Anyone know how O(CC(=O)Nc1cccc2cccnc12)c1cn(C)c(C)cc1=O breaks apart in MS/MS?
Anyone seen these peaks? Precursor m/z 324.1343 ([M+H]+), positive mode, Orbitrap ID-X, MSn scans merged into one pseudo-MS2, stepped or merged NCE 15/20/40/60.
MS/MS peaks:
42.034=51 [C2H4N+]
53.039=187
65.038=24
67.054=126
94.065=108 [C6H8N+]
122.060=162 [C7H8NO+]
152.070=999 [C8H10NO2+]
155.060=22 [C10H7N2+]
157.076=45 [C10H9N2+]
180.065=657 [C9H10NO3+]
185.071=156 [C11H9N2O+]
324.134=46 [C18H18N3O3+]
